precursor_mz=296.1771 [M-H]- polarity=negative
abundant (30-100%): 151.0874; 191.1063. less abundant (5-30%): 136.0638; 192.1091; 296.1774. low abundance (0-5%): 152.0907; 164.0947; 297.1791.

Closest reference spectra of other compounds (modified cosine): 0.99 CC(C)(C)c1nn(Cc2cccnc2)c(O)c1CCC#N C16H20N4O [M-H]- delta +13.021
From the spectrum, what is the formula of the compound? C18H23N3O
Give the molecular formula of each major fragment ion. 191.1063 C10H13N3O-, 151.0874 C8H11N2O-, 136.0638 C7H8N2O-
Molecular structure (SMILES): Cc1cccc(Cn2nc(C(C)(C)C)c(CCC#N)c2O)c1
Instrument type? Bruker timsTOF Pro 2
CE: 20/40/60 eV combined
CCS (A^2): 179.8
